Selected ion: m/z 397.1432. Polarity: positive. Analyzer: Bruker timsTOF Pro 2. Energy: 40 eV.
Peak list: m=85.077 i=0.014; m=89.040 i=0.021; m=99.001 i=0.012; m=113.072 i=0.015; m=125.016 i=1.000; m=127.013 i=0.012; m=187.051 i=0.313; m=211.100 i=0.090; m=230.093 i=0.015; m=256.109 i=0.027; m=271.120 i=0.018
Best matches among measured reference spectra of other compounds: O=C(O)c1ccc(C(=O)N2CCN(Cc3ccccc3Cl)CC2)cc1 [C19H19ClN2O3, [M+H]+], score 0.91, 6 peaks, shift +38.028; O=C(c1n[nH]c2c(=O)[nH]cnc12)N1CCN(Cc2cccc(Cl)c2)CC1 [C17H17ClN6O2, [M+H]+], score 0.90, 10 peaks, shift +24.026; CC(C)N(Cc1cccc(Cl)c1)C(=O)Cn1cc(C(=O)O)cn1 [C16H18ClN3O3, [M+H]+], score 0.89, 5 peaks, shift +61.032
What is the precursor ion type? [M+H]+
Exact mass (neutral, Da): 396.1353
Formula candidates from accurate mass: C21H21ClN4O2 (+1.6 ppm), C20H29O2PS2 (+3.2 ppm), C24H25FS2 (-5.7 ppm), C9H27Cl2N8O3P (+9.7 ppm); 161 CHNOPSFCl formulas within 10 ppm
Give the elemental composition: C21H21ClN4O2
Can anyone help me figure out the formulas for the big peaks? 211.100 C11H16ClN2+, 125.016 C7H6Cl+
Can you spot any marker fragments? 125.016 = chlorobenzyl
Name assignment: 3-{4-[(4-chlorophenyl)methyl]piperazine-1-carbonyl}-1-phenyl-1H-pyrazol-4-ol
Connectivity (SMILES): O=C(c1nn(-c2ccccc2)cc1O)N1CCN(Cc2ccc(Cl)cc2)CC1
